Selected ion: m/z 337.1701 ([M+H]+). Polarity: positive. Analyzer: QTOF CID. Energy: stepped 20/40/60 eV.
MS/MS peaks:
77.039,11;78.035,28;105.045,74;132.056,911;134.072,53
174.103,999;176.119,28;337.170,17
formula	C16H24N4O2S
smiles	CC(C)n1ncc2cc(CN3CCC(C)S(=O)(=O)CC3)cnc21
name	7-methyl-4-{[1-(propan-2-yl)-1H-pyrazolo[3,4-b]pyridin-5-yl]methyl}-1lambda6,4-thiazepane-1,1-dione
